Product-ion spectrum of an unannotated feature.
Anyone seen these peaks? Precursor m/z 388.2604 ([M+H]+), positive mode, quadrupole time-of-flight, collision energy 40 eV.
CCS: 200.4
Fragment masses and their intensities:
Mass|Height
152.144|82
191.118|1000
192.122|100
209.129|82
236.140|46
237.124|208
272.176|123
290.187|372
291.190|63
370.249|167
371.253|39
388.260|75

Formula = C22H33N3O3
Smiles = CC1CN(c2ccnc(C(=O)N3CC(C)(C)OC4(CCCC4)C3)c2)CC(C)O1
